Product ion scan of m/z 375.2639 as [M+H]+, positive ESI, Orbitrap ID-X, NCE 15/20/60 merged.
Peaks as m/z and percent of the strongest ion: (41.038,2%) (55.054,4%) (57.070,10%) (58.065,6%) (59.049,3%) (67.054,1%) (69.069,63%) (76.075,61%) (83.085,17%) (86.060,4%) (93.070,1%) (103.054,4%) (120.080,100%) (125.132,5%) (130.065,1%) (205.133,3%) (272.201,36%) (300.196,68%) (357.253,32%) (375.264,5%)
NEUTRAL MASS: 374.2569
PRECURSOR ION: C22H35N2O3+
FRAGMENTS: 357.253 C22H33N2O2+; 300.196 C19H26NO2+; 272.201 C18H26NO+; 120.080 C8H10N+; 83.085 C6H11+; 76.075 C3H10NO+; 69.069 C5H9+; 57.070 C4H9+
NEUTRAL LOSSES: H2O (water) to 357.253
DIAGNOSTIC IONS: 120.080 = phenylalanine immonium; 57.070 = butyl cation
FORMULA: C22H34N2O3
RDBE: 7
GROUPS: amide, alcohol, benzene ring
SMILES: CC(CO)NC(=O)C(Cc1ccccc1)NC(=O)C1CCC(C(C)C)CC1
